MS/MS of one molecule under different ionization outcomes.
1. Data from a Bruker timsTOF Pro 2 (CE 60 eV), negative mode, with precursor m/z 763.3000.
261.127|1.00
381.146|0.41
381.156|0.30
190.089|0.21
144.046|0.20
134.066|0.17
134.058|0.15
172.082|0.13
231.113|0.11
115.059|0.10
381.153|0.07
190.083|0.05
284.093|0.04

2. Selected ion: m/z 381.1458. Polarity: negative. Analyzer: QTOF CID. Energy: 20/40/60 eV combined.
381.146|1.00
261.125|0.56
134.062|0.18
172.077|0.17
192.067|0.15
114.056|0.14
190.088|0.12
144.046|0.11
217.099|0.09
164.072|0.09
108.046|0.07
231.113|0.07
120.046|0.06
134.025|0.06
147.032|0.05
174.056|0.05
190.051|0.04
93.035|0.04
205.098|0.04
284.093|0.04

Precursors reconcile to 382.1536 from 763.3000 as [2M-H]-; 382.1531 from 381.1458 as [M-H]-.
FORMULA	C21H22N2O5
FRAGMENTS	from the [M-H]- precursor, 261.125 C14H17N2O3-; 192.067 C10H10NO3-; 190.088 C11H12NO2-; 172.077 C11H10NO-; 134.062 C8H8NO-
SMILES	Oc1ccccc1C(=O)N1CCCC1C(=O)Nc1ccc2c(c1)OCCCO2
